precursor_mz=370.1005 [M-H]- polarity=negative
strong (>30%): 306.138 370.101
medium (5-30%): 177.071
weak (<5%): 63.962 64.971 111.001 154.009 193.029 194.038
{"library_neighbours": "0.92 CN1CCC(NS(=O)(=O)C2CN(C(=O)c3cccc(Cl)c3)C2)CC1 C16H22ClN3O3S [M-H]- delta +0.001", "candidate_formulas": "C16H22ClN3O3S (+2.0 ppm), C25H13N3O (+5.2 ppm), C13H18ClN7O4 (-8.4 ppm); 115 CHNOPSFCl formulas within 10 ppm", "formula": "C16H22ClN3O3S", "fragments": "111.001 C6H4Cl-; 64.971 HO2S-", "rdbe": "7", "groups": "amide; tertiary amine; sulfonamide; benzene ring; pyrrolidine; aryl chloride", "name": "1-(3-chlorobenzoyl)-N-[2-(pyrrolidin-1-yl)ethyl]azetidine-3-sulfonamide", "smiles": "O=C(c1cccc(Cl)c1)N1CC(S(=O)(=O)NCCN2CCCC2)C1", "instrument": "Bruker timsTOF Pro 2", "collision_energy": "20/40/60 eV combined", "ccs": "193.2"}
